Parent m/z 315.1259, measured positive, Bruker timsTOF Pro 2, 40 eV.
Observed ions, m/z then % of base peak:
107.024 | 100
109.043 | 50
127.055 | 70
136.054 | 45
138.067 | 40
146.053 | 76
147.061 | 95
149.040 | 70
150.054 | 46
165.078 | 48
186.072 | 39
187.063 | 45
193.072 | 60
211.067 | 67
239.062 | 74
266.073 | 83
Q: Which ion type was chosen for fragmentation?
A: [M+H]+
Q: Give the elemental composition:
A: C16H15FN4O2
Q: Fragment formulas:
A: 266.073 C15H9FN3O+, 147.061 C10H8F+, 146.053 C10H7F+
Q: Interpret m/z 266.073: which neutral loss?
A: CH7NO
Q: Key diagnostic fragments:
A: 109.043 = fluorobenzyl
Q: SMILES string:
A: Fc1ccc(C2CC(O)CN2c2ncnc3onc(C)c23)cc1
